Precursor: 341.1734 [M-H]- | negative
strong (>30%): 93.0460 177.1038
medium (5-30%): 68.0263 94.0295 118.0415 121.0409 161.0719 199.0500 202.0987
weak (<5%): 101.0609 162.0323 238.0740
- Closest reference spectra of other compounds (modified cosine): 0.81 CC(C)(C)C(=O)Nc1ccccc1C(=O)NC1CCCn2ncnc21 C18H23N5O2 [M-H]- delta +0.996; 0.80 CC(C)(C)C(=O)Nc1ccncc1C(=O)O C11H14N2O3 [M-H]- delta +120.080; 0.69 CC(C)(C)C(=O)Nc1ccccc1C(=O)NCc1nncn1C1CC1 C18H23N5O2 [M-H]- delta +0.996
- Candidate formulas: C17H22N6O2 (+0.7 ppm), C15H21F3N6 (+7.9 ppm), C17H27FN2O2S (+8.6 ppm), C14H26N6O2S (-9.1 ppm), C16H29F3O2S (-9.8 ppm); 45 CHNOPSFCl formulas within 10 ppm
- Which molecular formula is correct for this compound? C17H22N6O2
- 2D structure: CC(C)(C)C(=O)Nc1ccncc1C(=O)NC1CCCn2ncnc21
- Which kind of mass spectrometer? Bruker timsTOF Pro 2
- CE: 60 eV
- CCS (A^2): 179.5
